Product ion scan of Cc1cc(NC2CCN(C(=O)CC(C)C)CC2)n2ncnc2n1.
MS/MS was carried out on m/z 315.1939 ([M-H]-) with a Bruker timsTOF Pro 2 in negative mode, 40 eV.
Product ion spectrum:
strong (>30%): 148.063 231.137
medium (5-30%): 147.055 315.192
weak (<5%): 83.036 106.041 107.037 120.044 133.052 174.079
Collision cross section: 187.1
